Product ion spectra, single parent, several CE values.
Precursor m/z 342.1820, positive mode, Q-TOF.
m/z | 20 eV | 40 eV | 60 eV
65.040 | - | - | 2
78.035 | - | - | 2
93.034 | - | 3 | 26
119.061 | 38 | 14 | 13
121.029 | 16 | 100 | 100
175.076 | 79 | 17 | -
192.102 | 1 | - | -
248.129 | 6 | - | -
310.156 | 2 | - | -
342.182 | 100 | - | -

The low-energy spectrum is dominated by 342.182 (C19H24N3O3+), the high-energy spectrum by 121.029 (C7H5O2+).
How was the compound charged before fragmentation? [M+H]+
Fragment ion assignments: 175.076 C11H11O2+; 121.029 C7H5O2+; 119.061 C7H7N2+; 93.034 C6H5O+
Suggest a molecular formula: C19H23N3O3
Proposed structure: C(=O)(c1ccc(OC2CCC2)cc1)N1CC(OC)CC1c1ncc[nH]1
